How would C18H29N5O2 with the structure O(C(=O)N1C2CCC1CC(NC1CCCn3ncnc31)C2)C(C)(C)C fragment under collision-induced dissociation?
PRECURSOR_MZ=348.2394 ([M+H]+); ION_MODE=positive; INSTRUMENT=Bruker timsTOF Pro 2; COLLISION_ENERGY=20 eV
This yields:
<peaks>
110.096	0.03 C7H12N+
122.072	0.07 C6H8N3+
139.099	0.08
154.083	0.02
223.148	0.11
274.165	0.12 C14H20N5O+
292.178	1.00 C14H22N5O2+
</peaks>
Ion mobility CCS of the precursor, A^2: 181.8
